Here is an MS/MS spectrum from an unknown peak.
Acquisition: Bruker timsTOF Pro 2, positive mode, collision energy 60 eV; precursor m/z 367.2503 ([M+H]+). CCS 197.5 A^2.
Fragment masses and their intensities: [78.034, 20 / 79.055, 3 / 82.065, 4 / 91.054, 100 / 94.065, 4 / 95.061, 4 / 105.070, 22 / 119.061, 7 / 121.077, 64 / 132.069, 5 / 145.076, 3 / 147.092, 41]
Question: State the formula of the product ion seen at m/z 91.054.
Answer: C7H7+
Question: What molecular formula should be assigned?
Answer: C22H30N4O
Question: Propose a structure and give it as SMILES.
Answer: C(CC(C)C)(NC(=O)CN1CCN(c2ccccn2)CC1)c1ccccc1
Question: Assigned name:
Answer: N-(3-methyl-1-phenylbutyl)-2-[4-(pyridin-2-yl)piperazin-1-yl]acetamide
